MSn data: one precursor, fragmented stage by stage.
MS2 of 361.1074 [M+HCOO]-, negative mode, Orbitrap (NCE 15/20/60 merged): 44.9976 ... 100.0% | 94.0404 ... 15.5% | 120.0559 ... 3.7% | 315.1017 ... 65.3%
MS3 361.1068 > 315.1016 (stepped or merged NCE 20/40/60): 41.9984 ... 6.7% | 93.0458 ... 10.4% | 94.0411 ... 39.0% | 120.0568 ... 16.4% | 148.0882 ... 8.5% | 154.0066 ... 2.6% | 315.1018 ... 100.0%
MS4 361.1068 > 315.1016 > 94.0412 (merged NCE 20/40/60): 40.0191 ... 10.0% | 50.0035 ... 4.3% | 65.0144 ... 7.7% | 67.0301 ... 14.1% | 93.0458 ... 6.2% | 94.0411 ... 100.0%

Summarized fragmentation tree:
C17H18ClN4O3- -(CH2O2)-> C16H16ClN4O- -(C12H12ClNO)-> C4H4N3-
{"formula": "C16H17ClN4O", "smiles": "O=C(c1ccccc1Cl)N1CCC(Nc2ccncn2)CC1"}
